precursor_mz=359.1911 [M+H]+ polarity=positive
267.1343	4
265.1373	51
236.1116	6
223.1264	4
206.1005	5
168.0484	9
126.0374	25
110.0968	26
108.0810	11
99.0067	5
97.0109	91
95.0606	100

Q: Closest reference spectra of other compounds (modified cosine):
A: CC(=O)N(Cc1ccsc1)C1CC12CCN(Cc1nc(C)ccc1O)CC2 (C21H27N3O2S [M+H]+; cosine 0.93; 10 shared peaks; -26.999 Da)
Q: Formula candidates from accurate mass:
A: C10H27ClN8O4 (-1.6 ppm), C19H26N4OS (+3.0 ppm), C14H32FN2O3PS (-4.8 ppm); 55 CHNOPSFCl formulas within 10 ppm
Q: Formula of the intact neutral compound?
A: C19H26N4OS
Q: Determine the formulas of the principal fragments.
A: 265.1373 C14H21N2OS+; 97.0109 C5H5S+; 95.0606 C5H7N2+
Q: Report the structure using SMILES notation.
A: c1(C)n[nH]cc1CN1CCC2(CC1)CC2N(Cc1ccsc1)C(C)=O
Q: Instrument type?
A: Bruker timsTOF Pro 2
Q: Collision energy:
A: 40 eV
Q: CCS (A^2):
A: 186.2
